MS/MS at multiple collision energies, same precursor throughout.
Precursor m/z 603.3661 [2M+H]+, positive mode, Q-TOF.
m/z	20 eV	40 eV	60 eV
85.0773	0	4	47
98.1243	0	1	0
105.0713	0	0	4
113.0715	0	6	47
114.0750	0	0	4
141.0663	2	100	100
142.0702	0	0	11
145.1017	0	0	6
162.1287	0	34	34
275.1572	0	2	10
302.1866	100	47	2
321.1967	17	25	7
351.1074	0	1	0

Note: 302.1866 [C17H24N3O2+] is the top peak at low CE, replaced by 141.0663 [C6H9N2O2+] once the energy is high.
1. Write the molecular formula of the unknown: C17H23N3O2
2. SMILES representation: Cc1ccccc1C1CCCN1C(=O)CN1CCNCC1=O
